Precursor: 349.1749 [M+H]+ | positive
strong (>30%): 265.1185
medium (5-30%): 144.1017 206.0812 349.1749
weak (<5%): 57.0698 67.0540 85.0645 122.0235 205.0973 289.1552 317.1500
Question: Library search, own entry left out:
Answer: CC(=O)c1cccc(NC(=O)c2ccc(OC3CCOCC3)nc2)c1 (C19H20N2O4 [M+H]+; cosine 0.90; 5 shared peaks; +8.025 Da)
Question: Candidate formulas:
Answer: C11H27ClF2N6S (+0.5 ppm), C18H24N2O5 (-2.6 ppm), C17H27F2O3P (+3.0 ppm), C9H26F2N8S2 (-3.9 ppm); 26 CHNOPSFCl formulas within 5 ppm
Question: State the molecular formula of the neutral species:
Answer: C18H24N2O5
Question: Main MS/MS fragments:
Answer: 265.1185 C13H17N2O4+; 206.0812 C11H12NO3+; 144.1017 C7H14NO2+; 122.0235 C6H4NO2+
Question: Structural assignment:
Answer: COC(=O)C1CCCCN1C(=O)c1ccc(OC2CCOCC2)nc1
Question: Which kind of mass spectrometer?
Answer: Orbitrap ID-X
Question: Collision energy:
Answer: NCE 20%
